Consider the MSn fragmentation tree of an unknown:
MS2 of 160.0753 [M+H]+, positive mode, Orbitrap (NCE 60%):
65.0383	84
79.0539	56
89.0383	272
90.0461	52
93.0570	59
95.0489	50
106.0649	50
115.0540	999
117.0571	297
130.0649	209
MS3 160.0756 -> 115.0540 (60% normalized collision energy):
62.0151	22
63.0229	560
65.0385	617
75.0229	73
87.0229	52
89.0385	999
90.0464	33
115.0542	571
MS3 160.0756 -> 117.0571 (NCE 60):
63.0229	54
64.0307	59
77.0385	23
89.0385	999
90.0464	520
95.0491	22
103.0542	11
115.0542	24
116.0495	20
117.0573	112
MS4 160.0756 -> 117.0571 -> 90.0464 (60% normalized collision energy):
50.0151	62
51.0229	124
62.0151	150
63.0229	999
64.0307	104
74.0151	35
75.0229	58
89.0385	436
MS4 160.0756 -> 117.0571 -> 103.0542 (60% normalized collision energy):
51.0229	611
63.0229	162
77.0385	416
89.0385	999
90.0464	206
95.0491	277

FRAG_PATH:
C10H10NO+ -(CH3NO)-> C9H7+
C10H10NO+ -(C2H3O)-> C8H7N+ -(CHN)-> C7H6+
C10H10NO+ -(C2H3O)-> C8H7N+ -(N)-> C8H7+
Formula	C10H9NO
Smiles	Nc1cccc(-c2ccco2)c1
Name	3-(furan-2-yl)aniline
